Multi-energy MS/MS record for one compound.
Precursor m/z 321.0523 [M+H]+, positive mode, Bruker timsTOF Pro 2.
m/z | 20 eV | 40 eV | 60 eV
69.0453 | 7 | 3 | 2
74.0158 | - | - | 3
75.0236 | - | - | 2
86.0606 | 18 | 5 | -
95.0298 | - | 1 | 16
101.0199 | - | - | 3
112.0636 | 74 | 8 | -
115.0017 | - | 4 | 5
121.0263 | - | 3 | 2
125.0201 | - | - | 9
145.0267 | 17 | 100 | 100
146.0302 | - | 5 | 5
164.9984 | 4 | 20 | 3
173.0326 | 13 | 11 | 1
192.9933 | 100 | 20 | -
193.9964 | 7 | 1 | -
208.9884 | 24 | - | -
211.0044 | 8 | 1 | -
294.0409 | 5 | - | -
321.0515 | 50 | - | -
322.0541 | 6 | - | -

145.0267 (C7H4F3+) becomes the base peak at high energy, while 192.9933 (C7H4F3OS+) holds that role at low energy.
FRAGMENTS: 208.9884 C7H4F3O2S+; 192.9933 C7H4F3OS+; 145.0267 C7H4F3+; 112.0636 C5H8N2O+
FORMULA: C12H11F3N2O3S
SMILES: C(F)(F)(F)c1ccc(S(=O)(=O)Nc2c(C)noc2C)cc1
